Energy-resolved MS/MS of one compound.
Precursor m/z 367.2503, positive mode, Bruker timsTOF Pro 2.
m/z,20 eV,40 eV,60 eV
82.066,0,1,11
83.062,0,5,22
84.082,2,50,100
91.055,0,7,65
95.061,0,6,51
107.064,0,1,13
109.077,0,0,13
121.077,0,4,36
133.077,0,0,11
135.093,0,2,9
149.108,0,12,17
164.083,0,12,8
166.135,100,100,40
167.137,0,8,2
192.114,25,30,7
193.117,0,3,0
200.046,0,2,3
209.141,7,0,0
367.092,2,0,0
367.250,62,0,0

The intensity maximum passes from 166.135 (C9H16N3+) at low energy to 84.082 (C5H10N+) at high energy.
ADDUCT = [M+H]+
FRAGMENTS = 192.114 C10H14N3O+; 166.135 C9H16N3+; 164.083 C8H10N3O+; 149.108 C9H13N2+; 133.077 C8H9N2+; 121.077 C7H9N2+; 109.077 C6H9N2+; 95.061 C5H7N2+
FORMULA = C22H30N4O
SMILES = C1CC(Cc2ccccc2)CC1NC(=O)N1CCC(c2ccnn2C)CC1
